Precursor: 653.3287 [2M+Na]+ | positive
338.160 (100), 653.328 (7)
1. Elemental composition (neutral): C16H21N5O2
2. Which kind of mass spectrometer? Bruker timsTOF Pro 2
3. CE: 20 eV
4. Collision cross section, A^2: 263.5
